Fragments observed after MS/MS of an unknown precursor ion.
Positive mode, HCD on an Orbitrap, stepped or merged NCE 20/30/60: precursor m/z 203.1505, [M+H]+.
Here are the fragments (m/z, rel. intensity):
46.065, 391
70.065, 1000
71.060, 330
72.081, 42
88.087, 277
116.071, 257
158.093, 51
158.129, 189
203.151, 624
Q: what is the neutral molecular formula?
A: C8H18N4O2
Q: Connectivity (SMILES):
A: NC(CCCN=C(N)N(C)C)C(=O)O
Q: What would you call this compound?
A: (2S)-2-amino-5-[(N,N-dimethylcarbamimidoyl)amino]pentanoic acid
